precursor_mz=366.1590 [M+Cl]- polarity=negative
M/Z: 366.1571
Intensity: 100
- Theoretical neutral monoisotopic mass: 331.1896
- Anyone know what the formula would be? C18H25N3O3
- RDBE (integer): 8
- Which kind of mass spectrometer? Orbitrap ID-X
- Which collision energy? stepped or merged NCE 15/20/60
